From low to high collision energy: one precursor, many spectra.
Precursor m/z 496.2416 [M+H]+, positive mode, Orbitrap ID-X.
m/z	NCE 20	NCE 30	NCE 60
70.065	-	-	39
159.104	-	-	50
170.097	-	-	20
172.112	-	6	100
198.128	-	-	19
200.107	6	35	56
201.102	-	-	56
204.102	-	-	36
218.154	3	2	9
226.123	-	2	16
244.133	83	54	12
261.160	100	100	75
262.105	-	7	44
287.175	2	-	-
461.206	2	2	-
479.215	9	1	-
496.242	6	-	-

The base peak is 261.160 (C15H21N2O2+) when the collision energy is low and 172.112 (C12H14N+) when it is high.
Formula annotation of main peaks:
262.105 C12H15F3NO2+; 261.160 C15H21N2O2+; 244.133 C15H18NO2+; 226.123 C15H16NO+; 204.102 C12H14NO2+; 201.102 C12H13N2O+; 200.107 C13H14NO+; 198.128 C14H16N+
Give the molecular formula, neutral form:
C25H32F3N3O4
Which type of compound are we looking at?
Organoheterocyclic compounds > Indoles and derivatives > Indolecarboxylic acids and derivatives
Structure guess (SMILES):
CC(Cc1cc2c(c(C(N)=O)c1)N(CCCO)CC2)NCCOc1ccccc1OCC(F)(F)F
What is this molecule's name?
Silodosin
